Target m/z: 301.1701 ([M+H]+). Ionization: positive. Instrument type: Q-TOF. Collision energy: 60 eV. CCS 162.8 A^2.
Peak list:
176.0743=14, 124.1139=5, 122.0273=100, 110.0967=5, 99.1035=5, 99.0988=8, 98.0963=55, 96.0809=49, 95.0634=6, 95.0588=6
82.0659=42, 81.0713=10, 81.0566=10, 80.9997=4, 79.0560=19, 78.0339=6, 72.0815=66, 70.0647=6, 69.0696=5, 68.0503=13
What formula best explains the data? C13H24N4O2S. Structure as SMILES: CN(CCn1cccn1)CC1CCCN(S(C)(=O)=O)C1.
